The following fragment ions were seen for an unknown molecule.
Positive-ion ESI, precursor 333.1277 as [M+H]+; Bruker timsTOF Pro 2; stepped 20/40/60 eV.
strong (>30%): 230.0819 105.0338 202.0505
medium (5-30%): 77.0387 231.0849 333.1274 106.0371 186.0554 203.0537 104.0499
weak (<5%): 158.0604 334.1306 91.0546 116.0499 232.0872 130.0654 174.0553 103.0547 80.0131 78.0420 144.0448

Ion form [M+H]+; neutral M computed as 333.1277 - 1.0073 = 332.1204.
10 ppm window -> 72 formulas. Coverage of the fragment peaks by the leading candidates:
C10H20N8OS2 +0.8 ppm, 95%
C15H14F2N6O +2.1 ppm, 96%
C17H20N2O3S +2.9 ppm, 99%
Assigned: C17H20N2O3S; ppm error +2.9; rings + double bonds 9.
Main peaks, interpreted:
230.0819 C13H12NO3+, loss of C4H9NS
202.0505 C11H8NO3+, loss of C6H13NS
186.0554 C11H8NO2+, loss of C6H13NOS
158.0604 C10H8NO+, loss of C7H13NO2S
77.0387 C6H5+, loss of C11H16N2O3S; phenyl
Fragment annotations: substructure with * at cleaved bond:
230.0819 *Cc1oc(-c2ccccc2)nc1C(=O)OCC
186.0554 *Cc1oc(-c2ccccc2)nc1C(*)=O
158.0604 *Cc1oc(-c2ccccc2)nc1*
77.0387 *c1ccccc1
Structure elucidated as CCOC(=O)c1nc(-c2ccccc2)oc1CN1CCSCC1; its formula is C17H20N2O3S.
